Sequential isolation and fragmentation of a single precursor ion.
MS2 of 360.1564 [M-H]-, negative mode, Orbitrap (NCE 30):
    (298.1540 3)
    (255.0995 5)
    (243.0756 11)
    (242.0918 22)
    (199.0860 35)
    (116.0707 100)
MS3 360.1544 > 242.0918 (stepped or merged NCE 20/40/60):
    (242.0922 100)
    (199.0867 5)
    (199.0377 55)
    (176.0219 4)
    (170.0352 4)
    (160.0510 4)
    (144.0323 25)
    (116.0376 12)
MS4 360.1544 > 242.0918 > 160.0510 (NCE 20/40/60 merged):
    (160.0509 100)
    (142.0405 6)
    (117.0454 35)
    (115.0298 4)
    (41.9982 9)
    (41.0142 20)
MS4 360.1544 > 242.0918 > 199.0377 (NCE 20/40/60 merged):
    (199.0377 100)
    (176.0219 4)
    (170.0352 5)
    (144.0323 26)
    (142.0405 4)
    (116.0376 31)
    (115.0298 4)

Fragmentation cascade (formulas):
C18H22N3O5- -(C5H10O3)-> C13H12N3O2- -(C3H7)-> C10H5N3O2-
{"formula": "C18H23N3O5", "class": "Carboxylic acids and derivatives", "smiles": "CC(C)C(NC(=O)C(C(C)C)n1c(=O)[nH]c2ccccc2c1=O)C(=O)O"}
